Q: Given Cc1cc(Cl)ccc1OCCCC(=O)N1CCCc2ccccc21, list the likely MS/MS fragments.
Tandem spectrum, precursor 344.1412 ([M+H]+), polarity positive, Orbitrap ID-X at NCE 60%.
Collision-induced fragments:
69.033 | 12 C4H5O+;
106.065 | 11 C7H8N+;
118.065 | 49 C8H8N+;
132.044 | 89 C8H6NO+;
132.081 | 45 C9H10N+;
134.096 | 12 C9H12N+;
142.065 | 12 C10H8N+;
146.060 | 10 C9H8NO+;
146.096 | 21 C10H12N+;
160.076 | 73 C10H10NO+;
174.091 | 15 C11H12NO+;
202.123 | 100 C13H16NO+
